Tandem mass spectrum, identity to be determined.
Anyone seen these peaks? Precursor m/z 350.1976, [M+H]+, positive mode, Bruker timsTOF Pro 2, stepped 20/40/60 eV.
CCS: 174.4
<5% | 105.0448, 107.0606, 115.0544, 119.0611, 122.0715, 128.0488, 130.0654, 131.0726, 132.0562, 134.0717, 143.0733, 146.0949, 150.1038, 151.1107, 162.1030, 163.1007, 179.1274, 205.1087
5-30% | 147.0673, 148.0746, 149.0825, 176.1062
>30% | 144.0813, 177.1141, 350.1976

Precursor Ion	C20H24N5O+
Fragments	177.1141 C9H13N4+, 149.0825 C7H9N4+, 147.0673 C7H7N4+, 144.0813 C10H10N+, 134.0717 C7H8N3+
Formula	C20H23N5O
Groups	amide; aniline nitrogen; benzene ring; indole
Smiles	CCNc1cc2c(nn1)CCN(C(=O)Cn1c(C)cc3ccccc31)C2
